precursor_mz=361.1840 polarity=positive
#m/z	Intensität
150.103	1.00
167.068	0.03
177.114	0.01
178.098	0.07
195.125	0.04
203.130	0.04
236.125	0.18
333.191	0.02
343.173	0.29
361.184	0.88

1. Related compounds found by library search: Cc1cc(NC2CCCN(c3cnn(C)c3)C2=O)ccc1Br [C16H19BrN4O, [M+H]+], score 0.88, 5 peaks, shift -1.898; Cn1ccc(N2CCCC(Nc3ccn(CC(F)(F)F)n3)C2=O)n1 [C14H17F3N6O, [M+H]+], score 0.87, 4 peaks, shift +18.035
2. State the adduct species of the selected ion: [M+H]+
3. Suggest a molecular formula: C19H22F2N4O
4. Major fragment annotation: 343.173 C19H21F2N4+; 236.125 C14H16F2N+; 195.125 C9H15N4O+; 178.098 C9H12N3O+
5. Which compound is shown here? 3-{[3-(3,5-difluorophenyl)cyclobutyl]amino}-1-(1-methyl-1H-pyrazol-3-yl)piperidin-2-one
6. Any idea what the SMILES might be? O=C1C(NC2CC(c3cc(F)cc(F)c3)C2)CCCN1c1ccn(C)n1
7. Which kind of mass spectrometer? Bruker timsTOF Pro 2
8. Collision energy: 20 eV
9. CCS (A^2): 191.6
